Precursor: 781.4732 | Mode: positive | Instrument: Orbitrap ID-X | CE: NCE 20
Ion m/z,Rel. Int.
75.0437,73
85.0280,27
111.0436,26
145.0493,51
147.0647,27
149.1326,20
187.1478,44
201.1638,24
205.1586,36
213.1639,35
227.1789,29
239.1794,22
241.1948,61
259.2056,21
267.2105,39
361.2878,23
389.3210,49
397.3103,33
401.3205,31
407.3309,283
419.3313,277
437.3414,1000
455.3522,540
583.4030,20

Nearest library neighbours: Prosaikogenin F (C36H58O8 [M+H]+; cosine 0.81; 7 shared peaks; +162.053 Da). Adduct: [M+H]+. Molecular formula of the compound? C42H68O13. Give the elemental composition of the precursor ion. C42H69O13+. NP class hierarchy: Terpenoids > Triterpenoids. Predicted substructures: alcohol; glycoside. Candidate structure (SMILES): C12=C3C=CC4C5(C)CCC(OC6OC(C)C(O)C(OC7OC(CO)C(O)C(O)C7O)C6O)C(C)(CO)C5CCC4(C)C3(C)CC(O)C1(CO)CCC(C)(C)C2. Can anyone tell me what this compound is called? saikosaponin B. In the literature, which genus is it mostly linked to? Bupleurum.
